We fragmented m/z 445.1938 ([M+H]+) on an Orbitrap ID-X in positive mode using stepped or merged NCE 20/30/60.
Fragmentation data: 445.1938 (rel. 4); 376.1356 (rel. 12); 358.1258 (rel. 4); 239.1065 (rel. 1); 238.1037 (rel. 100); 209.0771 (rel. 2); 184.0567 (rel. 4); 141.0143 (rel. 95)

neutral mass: 444.1861
precursor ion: C24H27F2N2O4+
fragments: 358.1258 C20H18F2NO3+, 238.1037 C13H14F2NO+, 184.0567 C9H8F2NO+, 141.0143 C7H3F2O+
formula: C24H26F2N2O4
rdbe: 12
groups: amide; benzene ring; piperidine; morpholine; aryl fluoride
smiles: O=C(c1ccc(OCC2CCCN(C(=O)c3ccc(F)c(F)c3)C2)cc1)N1CCOCC1
name: 4-(4-{[1-(3,4-difluorobenzoyl)piperidin-3-yl]methoxy}benzoyl)morpholine
